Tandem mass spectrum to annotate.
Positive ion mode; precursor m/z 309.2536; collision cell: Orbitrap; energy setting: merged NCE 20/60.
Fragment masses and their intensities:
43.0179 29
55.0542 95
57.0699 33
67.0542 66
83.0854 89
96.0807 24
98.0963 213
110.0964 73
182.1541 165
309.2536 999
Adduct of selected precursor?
[M+H]+
What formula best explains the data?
C18H32N2O2
Predicted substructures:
amide; tertiary amine; piperidine
Structure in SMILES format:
O=C(CC1CCCC1)NCC1CCN(C2CCOCC2)CC1
